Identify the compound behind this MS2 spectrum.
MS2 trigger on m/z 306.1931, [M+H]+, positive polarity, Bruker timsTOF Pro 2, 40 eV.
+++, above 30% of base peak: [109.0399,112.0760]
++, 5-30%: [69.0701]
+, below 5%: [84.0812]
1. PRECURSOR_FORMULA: C15H24N5O2+
2. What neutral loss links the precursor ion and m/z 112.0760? C9H14N4O
3. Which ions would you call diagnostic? 84.0812 = tetrahydropyridinium (piperidine type)
4. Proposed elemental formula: C15H23N5O2
5. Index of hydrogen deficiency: 7
6. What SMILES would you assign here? Cn1cc(C(=O)N2CCN(C(=O)N3CCCCC3)CC2)cn1
